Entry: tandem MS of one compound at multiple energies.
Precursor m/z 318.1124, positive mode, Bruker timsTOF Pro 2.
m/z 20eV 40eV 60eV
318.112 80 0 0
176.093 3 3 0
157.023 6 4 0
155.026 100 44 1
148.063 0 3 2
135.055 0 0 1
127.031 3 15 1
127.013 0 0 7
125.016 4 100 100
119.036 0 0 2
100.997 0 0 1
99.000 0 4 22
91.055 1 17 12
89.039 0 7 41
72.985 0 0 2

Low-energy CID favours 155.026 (C8H8ClO+), whereas high-energy CID favours 125.016 (C7H6Cl+).
Question: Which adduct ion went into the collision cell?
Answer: [M+H]+
Question: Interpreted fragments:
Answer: 155.026 C8H8ClO+; 127.031 C7H8Cl+; 125.016 C7H6Cl+; 99.000 C5H4Cl+; 91.055 C7H7+; 89.039 C7H5+
Question: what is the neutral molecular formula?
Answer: C15H16ClN5O
Question: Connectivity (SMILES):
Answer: C(Nc1ncnc2c1ncn2CC)c1cccc(Cl)c1OC
